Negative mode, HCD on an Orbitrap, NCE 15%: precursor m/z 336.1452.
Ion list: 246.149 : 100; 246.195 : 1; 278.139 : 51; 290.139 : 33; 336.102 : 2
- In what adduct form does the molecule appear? [M+HCOO]-
- Molecule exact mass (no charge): 291.1471
- Possible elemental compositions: C16H21NO4 (-0.2 ppm), C9H21N7O2S (-2.6 ppm), C10H22N5O3P (+3.3 ppm); 10 CHNOPSFCl formulas within 5 ppm
- What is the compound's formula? C16H21NO4
- Determine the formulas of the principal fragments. 290.139 C16H20NO4-, 278.139 C15H20NO4-, 246.149 C15H20NO2-
- So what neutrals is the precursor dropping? CH2O2 (formic acid from the adduct) to 290.139
- Total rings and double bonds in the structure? 7
- Identify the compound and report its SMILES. c1c(CC(=O)O)cccc1C(=O)NC1CCCCC1OC
